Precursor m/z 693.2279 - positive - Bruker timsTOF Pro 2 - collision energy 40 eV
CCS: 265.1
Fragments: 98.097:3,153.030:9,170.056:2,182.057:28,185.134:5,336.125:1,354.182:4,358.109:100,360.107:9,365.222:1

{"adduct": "[2M+Na]+", "neutral_mass": "335.1191", "formula": "C17H21NO4S", "precursor_ion": "C34H42N2NaO8S2+", "rdbe": "8", "groups": "alcohol, methoxy, sulfonamide, benzene ring", "smiles": "COc1ccc(S(=O)(=O)NC2CCCCC2O)c2ccccc12"}
